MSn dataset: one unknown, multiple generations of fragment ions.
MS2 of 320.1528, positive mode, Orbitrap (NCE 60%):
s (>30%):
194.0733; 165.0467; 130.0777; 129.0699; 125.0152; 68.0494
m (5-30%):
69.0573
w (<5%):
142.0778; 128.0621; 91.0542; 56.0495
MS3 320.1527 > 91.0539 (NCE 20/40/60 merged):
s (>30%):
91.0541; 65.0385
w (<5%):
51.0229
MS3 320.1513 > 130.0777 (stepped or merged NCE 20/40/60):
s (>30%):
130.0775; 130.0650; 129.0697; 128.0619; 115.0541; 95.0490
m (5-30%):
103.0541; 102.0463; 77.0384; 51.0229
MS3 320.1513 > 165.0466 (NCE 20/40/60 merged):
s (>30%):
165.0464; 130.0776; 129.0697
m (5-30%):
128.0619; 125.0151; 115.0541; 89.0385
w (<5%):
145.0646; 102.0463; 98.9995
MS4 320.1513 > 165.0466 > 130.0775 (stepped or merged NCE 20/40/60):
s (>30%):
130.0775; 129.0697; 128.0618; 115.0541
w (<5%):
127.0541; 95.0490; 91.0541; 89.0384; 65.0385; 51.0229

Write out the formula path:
C17H23ClN3O+ -(C10H16ClN3O)-> C7H7+
C17H23ClN3O+ -(C7H13ClN3O)-> C10H10+
C17H23ClN3O+ -(C7H13N3O)-> C10H10Cl+ -(Cl)-> C10H10+
- which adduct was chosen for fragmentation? [M+H]+
- Composition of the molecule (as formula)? C17H22ClN3O
- Structure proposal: CC(C)(C)c1nnc(CN2CCCC2c2ccccc2Cl)o1
